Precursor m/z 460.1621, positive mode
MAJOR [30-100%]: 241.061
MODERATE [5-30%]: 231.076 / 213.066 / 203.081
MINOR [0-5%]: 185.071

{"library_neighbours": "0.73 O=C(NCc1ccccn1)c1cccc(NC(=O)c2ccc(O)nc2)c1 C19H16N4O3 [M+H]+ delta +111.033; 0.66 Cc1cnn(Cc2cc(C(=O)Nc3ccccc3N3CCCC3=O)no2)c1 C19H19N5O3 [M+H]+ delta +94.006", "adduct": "[M+H]+", "formula": "C24H21N5O5", "fragments": "241.061 C13H9N2O3+; 231.076 C12H11N2O3+; 213.066 C12H9N2O2+; 203.081 C11H11N2O2+; 185.071 C11H9N2O+", "smiles": "CC1(c2cccc(CNC(=O)CN3C(=O)Cn4c(cc5ccccc54)C3=O)c2)NC(=O)NC1=O", "instrument": "Orbitrap ID-X", "collision_energy": "20% (normalized)"}
